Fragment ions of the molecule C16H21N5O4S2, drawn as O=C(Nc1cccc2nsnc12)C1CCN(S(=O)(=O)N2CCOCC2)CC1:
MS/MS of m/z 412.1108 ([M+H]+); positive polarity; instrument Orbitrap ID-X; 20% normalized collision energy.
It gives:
88.0755;7
202.0433;6
233.0955;14
245.0854;100
261.0902;34
325.0422;23
412.1099;2
